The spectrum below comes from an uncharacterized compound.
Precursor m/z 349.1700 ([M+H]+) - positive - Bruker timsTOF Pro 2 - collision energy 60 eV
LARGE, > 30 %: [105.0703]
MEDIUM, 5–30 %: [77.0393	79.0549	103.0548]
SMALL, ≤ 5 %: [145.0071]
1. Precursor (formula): C17H25N4O2S+
2. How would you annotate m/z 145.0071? C4H5N2O2S+
3. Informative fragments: 77.0393 = phenyl
4. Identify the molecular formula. C17H24N4O2S
5. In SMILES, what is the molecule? n1(C)cc(S(=O)(=O)N2CCC(NCc3ccccc3C)CC2)cn1
